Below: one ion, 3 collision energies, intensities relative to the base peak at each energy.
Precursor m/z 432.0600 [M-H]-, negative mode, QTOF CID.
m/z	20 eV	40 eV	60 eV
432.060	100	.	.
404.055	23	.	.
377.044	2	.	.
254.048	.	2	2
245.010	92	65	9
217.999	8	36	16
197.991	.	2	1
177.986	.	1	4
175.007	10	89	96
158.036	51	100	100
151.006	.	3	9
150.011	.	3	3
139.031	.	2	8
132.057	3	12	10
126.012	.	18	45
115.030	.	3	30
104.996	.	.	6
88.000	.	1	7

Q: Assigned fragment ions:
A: 245.010 C10H5ClF3N2-, 175.007 C9H4ClN2-
Q: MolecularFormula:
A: C18H11ClF3N7O
Q: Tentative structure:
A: O=C(Nc1cccc(-n2cnnn2)c1)c1cnn(-c2ccc(Cl)cc2)c1C(F)(F)F
Q: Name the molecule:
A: 1-(4-chlorophenyl)-N-[3-(1H-1,2,3,4-tetrazol-1-yl)phenyl]-5-(trifluoromethyl)-1H-pyrazole-4-carboxamide
